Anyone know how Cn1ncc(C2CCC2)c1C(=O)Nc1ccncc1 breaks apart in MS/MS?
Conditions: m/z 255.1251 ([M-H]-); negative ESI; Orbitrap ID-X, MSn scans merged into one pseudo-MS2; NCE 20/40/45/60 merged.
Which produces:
m/z 41.9983, intensità 3 = CNO-
m/z 64.0192, intensità 23 = C4H2N-
m/z 65.0270, intensità 29 = C4H3N-
m/z 80.0504, intensità 59 = C5H6N-
m/z 107.0614, intensità 13 = C6H7N2-
m/z 108.0816, intensità 20
m/z 119.0251, intensità 7 = C6H3N2O-
m/z 135.0923, intensità 4 = C8H11N2-
m/z 227.0938, intensità 25 = C12H11N4O-
m/z 255.1244, intensità 100 = C14H15N4O-
